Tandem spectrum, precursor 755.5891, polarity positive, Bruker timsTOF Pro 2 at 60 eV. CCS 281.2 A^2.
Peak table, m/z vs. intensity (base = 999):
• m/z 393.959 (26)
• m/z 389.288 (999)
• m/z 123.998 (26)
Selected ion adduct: [2M+Na]+. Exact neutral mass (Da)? 366.2995. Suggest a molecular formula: C20H38N4O2.
